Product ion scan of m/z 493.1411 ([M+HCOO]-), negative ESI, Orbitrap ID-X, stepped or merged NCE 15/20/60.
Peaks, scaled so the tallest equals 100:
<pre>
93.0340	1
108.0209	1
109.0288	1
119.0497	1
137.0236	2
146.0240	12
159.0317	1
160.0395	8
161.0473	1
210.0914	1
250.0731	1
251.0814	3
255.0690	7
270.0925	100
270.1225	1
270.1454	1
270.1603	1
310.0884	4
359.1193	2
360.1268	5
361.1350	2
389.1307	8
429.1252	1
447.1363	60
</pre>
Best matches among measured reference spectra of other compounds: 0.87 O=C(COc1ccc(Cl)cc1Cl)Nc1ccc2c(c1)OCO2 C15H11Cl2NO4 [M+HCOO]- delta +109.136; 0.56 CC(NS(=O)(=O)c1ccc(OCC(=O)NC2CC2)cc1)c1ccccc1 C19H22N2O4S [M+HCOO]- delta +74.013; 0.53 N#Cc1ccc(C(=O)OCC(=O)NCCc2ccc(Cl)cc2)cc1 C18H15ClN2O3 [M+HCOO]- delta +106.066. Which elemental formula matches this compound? C25H21FN2O5. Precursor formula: C26H22FN2O7-. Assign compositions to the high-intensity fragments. 447.1363 C25H20FN2O5-, 389.1307 C23H18FN2O3-, 310.0884 C18H13FNO3-. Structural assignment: c1(OCC(=O)Nc2ccc3c(c2)OCO3)cccc2c1CCN(Cc1ccc(F)cc1)C2=O.
